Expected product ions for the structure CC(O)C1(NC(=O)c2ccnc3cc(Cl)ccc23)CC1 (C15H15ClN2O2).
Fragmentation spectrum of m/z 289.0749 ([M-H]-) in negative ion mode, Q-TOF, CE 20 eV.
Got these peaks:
```text
mz 289.075 intensity 80 = C15H14ClN2O2-
mz 271.064 intensity 4 = C15H12ClN2O-
mz 260.037 intensity 7 = C13H9ClN2O2-
mz 245.049 intensity 7 = C13H10ClN2O-
mz 216.009 intensity 8
mz 191.014 intensity 7
mz 162.012 intensity 100 = C9H5ClN-
mz 126.056 intensity 39 = C6H8NO2-
mz 98.062 intensity 7 = C5H8NO-
```
